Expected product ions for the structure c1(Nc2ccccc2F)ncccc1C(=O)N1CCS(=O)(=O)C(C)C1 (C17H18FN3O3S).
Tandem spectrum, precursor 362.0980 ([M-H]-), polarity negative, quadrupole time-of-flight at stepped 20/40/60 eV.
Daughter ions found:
63.963 (21), 90.986 (84), 91.030 (11), 141.046 (8), 167.061 (84), 210.067 (54), 230.074 (100), 236.083 (38), 250.098 (40), 256.090 (51), 270.106 (78), 362.099 (63)
CCS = 178.7
